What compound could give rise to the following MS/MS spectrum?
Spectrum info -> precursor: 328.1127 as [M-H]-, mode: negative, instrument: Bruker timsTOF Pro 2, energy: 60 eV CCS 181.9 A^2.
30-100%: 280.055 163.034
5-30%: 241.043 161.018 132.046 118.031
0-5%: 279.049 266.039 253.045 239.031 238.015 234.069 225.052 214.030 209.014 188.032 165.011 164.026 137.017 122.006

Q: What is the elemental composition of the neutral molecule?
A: C17H19N3O2S
Q: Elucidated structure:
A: O(C)CC(Nc1ncnc2scc(C)c12)c1cccc(OC)c1
Q: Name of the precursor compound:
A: N-[2-methoxy-1-(3-methoxyphenyl)ethyl]-5-methylthieno[2,3-d]pyrimidin-4-amine
